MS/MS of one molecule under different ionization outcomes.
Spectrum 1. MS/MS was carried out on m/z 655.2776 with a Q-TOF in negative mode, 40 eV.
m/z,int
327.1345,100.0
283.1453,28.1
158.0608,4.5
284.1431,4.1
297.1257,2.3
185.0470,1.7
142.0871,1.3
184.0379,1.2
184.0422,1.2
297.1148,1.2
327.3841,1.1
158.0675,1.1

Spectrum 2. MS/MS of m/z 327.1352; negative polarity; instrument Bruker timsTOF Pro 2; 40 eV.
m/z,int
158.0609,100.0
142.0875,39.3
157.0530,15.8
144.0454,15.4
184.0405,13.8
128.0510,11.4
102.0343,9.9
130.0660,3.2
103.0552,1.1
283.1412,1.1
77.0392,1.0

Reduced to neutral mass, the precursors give 328.1424 from 655.2776 as [2M-H]-; 328.1425 from 327.1352 as [M-H]-.
- what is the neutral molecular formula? C18H20N2O4
- What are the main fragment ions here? from the [2M-H]- precursor, 327.1345 C18H19N2O4-; 283.1453 C17H19N2O2-; 158.0608 C10H8NO-
- Structure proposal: CC1CN(C(=O)Cn2ccc(=O)c3ccccc32)CC1(C)C(=O)O
